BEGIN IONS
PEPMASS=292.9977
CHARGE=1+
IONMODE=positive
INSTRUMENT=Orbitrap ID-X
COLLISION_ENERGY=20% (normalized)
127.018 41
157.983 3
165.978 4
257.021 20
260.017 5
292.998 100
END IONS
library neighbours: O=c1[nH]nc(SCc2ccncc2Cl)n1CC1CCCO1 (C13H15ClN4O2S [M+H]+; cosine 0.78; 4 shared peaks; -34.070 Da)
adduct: [M+H]+
neutral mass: 291.9896
formula: C13H9ClN2S2
smiles: Nc1ccc(Sc2nc3ccccc3s2)c(Cl)c1
